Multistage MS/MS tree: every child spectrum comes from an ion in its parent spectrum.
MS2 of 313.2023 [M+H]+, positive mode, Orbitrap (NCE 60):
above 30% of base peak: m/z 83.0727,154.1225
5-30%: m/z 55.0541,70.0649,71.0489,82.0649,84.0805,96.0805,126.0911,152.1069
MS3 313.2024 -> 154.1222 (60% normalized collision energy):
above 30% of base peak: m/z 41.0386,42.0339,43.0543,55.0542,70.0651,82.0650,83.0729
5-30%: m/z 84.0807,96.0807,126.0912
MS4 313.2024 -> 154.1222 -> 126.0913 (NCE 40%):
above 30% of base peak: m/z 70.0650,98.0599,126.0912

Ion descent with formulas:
C18H25N4O+ -(C9H9N3)-> C9H16NO+ -(C2H4)-> C7H12NO+
Q: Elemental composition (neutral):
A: C18H24N4O
Q: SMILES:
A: Cc1ccc2ncnc(NC3CCN(C4CCOC4)CC3)c2c1
